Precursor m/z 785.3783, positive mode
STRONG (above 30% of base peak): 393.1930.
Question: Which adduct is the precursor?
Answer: [2M+H]+
Question: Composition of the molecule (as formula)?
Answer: C22H24N4O3
Question: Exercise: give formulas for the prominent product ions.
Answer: 393.1930 C22H25N4O3+
Question: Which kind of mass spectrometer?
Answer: Bruker timsTOF Pro 2
Question: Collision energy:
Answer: 40 eV
Question: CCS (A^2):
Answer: 288.0
